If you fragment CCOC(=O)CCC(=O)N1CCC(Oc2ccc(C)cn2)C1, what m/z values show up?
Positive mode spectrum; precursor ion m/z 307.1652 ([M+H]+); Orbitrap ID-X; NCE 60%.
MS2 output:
- dominant: 70.0647 [C4H8N+] 101.0228 [C4H5O3+] 110.0595 [C6H8NO+] 152.0700 [C8H10NO2+]
- intermediate: 73.0280 [C3H5O2+] 124.0751 [C7H10NO+] 55.0175 [C3H3O+] 96.0439 [C5H6NO+] 162.0909 [C10H12NO+]
- minor: 53.0384 [C4H5+] 150.0907 [C9H12NO+] 81.0695
